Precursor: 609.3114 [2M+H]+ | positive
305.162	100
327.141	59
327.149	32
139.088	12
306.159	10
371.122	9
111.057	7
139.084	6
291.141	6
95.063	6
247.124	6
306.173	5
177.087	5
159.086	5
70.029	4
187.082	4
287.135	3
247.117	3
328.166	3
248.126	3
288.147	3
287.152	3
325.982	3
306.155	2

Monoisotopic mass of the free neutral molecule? 304.1535. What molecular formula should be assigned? C15H20N4O3. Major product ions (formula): 305.162 C15H21N4O3+, 139.088 C7H11N2O+, 70.029 C3H4NO+. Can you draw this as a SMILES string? CC1CN(C(=O)Cc2noc(C3(C#N)CCCC3)n2)CCO1. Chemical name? 1-{3-[2-(2-methylmorpholin-4-yl)-2-oxoethyl]-1,2,4-oxadiazol-5-yl}cyclopentane-1-carbonitrile. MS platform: Bruker timsTOF Pro 2. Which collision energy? stepped 20/40/60 eV. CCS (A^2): 241.0.
